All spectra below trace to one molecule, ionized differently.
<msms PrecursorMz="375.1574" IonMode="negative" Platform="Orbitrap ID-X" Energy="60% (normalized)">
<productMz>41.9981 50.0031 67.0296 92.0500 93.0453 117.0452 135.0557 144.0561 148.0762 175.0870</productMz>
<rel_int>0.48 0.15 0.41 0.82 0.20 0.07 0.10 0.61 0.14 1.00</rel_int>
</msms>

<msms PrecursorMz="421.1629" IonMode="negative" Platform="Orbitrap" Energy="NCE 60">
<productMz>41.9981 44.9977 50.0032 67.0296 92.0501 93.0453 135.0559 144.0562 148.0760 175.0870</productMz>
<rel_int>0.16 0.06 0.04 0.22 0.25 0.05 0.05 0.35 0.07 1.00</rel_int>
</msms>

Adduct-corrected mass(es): 376.1647 from 375.1574 as [M-H]-, 376.1647 from 421.1629 as [M+HCOO]-.
Candidate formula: C20H20N6O2. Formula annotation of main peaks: from the [M+HCOO]- precursor, 175.0870 C10H11N2O-; 144.0562 C8H6N3-; 92.0501 C6H6N-; 67.0296 C3H3N2-; 41.9981 CNO-. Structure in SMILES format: O=C(NCc1cccnc1-n1ccnc1)Nc1cccc(C(=O)NC2CC2)c1.
